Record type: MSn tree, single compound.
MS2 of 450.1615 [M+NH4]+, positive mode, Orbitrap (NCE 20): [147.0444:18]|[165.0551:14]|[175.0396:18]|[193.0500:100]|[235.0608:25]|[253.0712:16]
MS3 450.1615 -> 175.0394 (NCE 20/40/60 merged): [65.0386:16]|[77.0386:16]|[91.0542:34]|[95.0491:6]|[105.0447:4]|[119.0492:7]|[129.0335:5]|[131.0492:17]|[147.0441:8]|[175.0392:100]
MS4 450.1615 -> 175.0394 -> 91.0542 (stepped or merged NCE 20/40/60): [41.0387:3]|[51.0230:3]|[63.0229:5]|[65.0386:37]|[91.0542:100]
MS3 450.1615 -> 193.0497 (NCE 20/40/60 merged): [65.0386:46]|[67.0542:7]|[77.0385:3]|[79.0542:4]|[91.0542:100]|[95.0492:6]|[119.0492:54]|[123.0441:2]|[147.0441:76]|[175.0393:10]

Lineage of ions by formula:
C18H28NO12+ -(C8H21NO9)-> C10H7O3+ -(C3O3)-> C7H7+
C18H28NO12+ -(C8H19NO8)-> C10H9O4+
{"formula": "C18H24O12", "class": "Terpene glycosides", "np_class": "Terpenoids / Monoterpenoids", "name": "Asperulosidic acid", "smiles": "CC(=O)OCC1=CC(O)C2C(C(=O)O)=COC(OC3OC(CO)C(O)C(O)C3O)C12", "reported_from": "Morinda citrifolia, Morinda elliptica, Morinda coreia, Galium mollugo and 21 more"}
